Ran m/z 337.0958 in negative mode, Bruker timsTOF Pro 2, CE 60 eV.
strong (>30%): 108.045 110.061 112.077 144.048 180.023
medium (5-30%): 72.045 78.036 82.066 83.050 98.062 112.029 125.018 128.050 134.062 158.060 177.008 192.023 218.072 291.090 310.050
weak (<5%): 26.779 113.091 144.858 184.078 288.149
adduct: [M-H]-
formula: C16H19ClN2O4
name: (2S,5S)-1-(3-chloro-2-methylbenzoyl)-5-(methylcarbamoyl)piperidine-2-carboxylic acid
smiles: c1(Cl)cccc(C(=O)N2CC(C(=O)NC)CCC2C(=O)O)c1C
